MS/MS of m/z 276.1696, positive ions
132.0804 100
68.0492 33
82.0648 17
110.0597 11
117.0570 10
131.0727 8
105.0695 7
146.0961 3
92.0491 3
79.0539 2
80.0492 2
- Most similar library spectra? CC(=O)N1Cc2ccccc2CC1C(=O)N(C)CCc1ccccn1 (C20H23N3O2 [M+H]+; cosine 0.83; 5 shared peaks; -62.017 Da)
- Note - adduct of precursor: [M+H]+
- State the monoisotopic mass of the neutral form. 275.1634
- Give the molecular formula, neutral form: C15H21N3O2
- Assign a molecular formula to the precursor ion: C15H22N3O2+
- Identify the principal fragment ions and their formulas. 132.0804 C9H10N+, 131.0727 C9H9N+, 117.0570 C8H7N+, 110.0597 C6H8NO+, 82.0648 C5H8N+, 68.0492 C4H6N+
- Structure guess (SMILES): c1ncc2c(c1CNC(=O)CC1CNCC1O)CCC2
- MS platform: Orbitrap ID-X
- Energy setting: NCE 60
